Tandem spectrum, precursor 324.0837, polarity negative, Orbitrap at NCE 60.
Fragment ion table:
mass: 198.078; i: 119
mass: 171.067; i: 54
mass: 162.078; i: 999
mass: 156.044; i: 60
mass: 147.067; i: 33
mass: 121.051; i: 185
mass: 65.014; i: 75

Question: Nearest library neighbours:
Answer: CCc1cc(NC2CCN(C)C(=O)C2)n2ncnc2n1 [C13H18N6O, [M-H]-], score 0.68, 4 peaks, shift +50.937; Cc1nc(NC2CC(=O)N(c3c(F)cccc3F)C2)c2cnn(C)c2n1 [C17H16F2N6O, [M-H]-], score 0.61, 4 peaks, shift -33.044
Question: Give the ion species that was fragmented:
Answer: [M+Cl]-
Question: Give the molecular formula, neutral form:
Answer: C11H14F3N5O
Question: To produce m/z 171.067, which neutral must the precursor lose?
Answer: C2H7ClF3NO
Question: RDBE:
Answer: 6
Question: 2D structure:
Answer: Cc1nc(NC(CO)CC(F)(F)F)c2cnn(C)c2n1
